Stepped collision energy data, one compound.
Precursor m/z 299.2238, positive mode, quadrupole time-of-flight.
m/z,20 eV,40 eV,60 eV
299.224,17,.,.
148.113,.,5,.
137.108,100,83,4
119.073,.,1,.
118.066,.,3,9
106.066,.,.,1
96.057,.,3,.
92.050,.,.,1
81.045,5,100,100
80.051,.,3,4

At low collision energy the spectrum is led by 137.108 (C8H13N2+); at high energy, 81.045 (C4H5N2+) takes over.
{"adduct": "[M+H]+", "fragments": "137.108 C8H13N2+; 81.045 C4H5N2+", "formula": "C18H26N4", "smiles": "CC(C)Cn1cc(CN2CC(C)CC2c2cccnc2)cn1"}
